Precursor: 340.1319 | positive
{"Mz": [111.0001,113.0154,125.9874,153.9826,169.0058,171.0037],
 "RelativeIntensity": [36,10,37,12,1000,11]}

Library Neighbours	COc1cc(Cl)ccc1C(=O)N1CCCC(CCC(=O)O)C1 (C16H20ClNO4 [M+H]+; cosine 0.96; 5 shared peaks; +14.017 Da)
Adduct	[M+H]+
Neutral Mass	339.1237
Candidate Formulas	C14H23ClFNO5 (-0.8 ppm), C9H22N7O3PS (+1.1 ppm), C17H22ClNO4 (+2.6 ppm), C10H16F3N7O3 (-6.0 ppm), C13H26NO5PS (-6.8 ppm); 60 CHNOPSFCl formulas within 10 ppm
Formula	C17H22ClNO4
Fragments	169.0058 C8H6ClO2+; 125.9874 C6H3ClO+; 111.0001 C6H4Cl+
Groups	ester; amide; methoxy; benzene ring; piperidine; aryl chloride
Smiles	CCOC(=O)CC1CCN(C(=O)c2ccc(Cl)cc2OC)CC1
Instrument	Bruker timsTOF Pro 2
Collision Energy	40 eV
Ccs	184.0
